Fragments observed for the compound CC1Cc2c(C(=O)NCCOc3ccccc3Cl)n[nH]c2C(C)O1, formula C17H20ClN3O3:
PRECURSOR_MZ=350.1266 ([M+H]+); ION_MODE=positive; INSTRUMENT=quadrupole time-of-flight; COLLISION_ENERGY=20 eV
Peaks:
mass/charge	RelativeIntensity	ion
135.056	2.3	C7H7N2O+
155.027	4.3	C8H8ClO+
172.053	2.9	C8H11ClNO+
178.098	3.2	C9H12N3O+
179.082	84.8	C9H11N2O2+
222.124	100.0	C11H16N3O2+
332.117	13.6	C17H19ClN3O2+
350.127	93.7	C17H21ClN3O3+
CCS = 182.8
